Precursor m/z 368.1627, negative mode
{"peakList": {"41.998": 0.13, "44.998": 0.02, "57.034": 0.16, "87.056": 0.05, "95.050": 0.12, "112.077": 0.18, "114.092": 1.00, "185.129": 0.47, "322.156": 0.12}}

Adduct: [M+HCOO]-
Candidate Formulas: C16H22FN3O3 (-0.1 ppm), C13H27Cl2N5 (+0.5 ppm), C13H23F2N3O4 (-3.6 ppm); 14 CHNOPSFCl formulas within 5 ppm
Formula: C16H22FN3O3
Precursor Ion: C17H23FN3O5-
Fragments: 185.129 C9H17N2O2-, 114.092 C6H12NO-, 112.077 C6H10NO-
Smiles: CCNC(=O)NC1CCCC(OC(=O)Nc2ccc(F)cc2)C1
Name: 3-(3-Ethylureido)cyclohexyl (4-fluorophenyl)carbamate
Instrument: Orbitrap ID-X, MSn scans merged into one pseudo-MS2
Collision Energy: stepped or merged NCE 15/20/40/60
